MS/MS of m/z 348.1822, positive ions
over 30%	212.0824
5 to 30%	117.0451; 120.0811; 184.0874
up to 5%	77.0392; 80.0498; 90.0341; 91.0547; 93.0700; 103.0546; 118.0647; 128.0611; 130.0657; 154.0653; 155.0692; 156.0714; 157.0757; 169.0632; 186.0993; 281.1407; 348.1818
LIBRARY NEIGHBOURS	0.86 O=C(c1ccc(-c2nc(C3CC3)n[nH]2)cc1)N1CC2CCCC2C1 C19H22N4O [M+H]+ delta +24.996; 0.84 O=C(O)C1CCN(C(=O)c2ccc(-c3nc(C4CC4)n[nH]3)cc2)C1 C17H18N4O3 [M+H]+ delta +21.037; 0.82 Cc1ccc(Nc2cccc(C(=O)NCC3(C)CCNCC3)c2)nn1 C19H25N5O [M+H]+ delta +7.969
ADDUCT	[M+H]+
NEUTRAL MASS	347.1746
CANDIDATE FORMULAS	C20H21N5O (+0.9 ppm), C17H22FN5O2 (-2.4 ppm), C15H21F4N5 (+4.7 ppm), C14H26ClN5O3 (+7.2 ppm); 41 CHNOPSFCl formulas within 10 ppm
FORMULA	C20H21N5O
FRAGMENTS	212.0824 C12H10N3O+, 184.0874 C11H10N3+, 120.0811 C8H10N+, 117.0451 C7H5N2+, 90.0341 C6H4N+
NAME	3-cyclopropyl-5-{4-[2-(1H-pyrrol-2-yl)pyrrolidine-1-carbonyl]phenyl}-1H-1,2,4-triazole
SMILES	O=C(c1ccc(-c2nc(C3CC3)n[nH]2)cc1)N1CCCC1c1ccc[nH]1
INSTRUMENT	Bruker timsTOF Pro 2
COLLISION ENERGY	20/40/60 eV combined
CCS	195.2
